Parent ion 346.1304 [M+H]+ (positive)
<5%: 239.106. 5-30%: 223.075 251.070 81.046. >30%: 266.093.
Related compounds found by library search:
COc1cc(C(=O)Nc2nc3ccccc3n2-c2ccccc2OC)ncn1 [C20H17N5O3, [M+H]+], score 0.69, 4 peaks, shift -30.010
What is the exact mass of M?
345.1226
Provide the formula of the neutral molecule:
C19H15N5O2
Please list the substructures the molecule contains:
amide; methoxy; benzene ring; imidazole; pyrimidine
Which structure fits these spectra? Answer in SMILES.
COc1ccc(-n2c(NC(=O)c3ccncn3)nc3ccccc32)cc1
Instrument:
Bruker timsTOF Pro 2
CE:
40 eV
Collision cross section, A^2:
180.0
